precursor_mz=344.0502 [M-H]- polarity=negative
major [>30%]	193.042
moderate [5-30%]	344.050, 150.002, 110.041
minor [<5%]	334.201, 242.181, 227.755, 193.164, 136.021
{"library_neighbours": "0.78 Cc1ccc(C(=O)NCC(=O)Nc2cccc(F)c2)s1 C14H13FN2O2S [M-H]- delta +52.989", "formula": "C16H12FN3O3S", "fragments": "193.042 C9H6FN2O2-; 150.002 C7H4NOS-; 110.041 C6H5FN-", "rdbe": "12", "smiles": "O=C(CNC(=O)c1cnc(-c2ccco2)s1)Nc1ccc(F)cc1", "name": "N-(4-fluorophenyl)-2-{[2-(furan-2-yl)-1,3-thiazol-5-yl]formamido}acetamide", "instrument": "Bruker timsTOF Pro 2", "collision_energy": "stepped 20/40/60 eV", "ccs": "191.3"}
